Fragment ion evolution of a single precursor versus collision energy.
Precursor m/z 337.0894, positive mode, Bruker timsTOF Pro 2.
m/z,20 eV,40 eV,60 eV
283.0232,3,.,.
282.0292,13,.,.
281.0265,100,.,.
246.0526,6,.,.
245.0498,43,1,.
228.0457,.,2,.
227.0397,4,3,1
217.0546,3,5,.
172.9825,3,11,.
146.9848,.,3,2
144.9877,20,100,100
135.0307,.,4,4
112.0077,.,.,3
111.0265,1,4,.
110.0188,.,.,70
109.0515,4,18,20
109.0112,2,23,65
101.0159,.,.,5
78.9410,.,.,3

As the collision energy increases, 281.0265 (C11H10ClN4OS+) gives way to 144.9877 (C6H6ClS+) as the dominant ion.
{"adduct": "[M+H]+", "formula": "C15H17ClN4OS", "smiles": "CC(C(=O)Nc1nn(C(C)(C)C)cc1C#N)c1ccc(Cl)s1"}
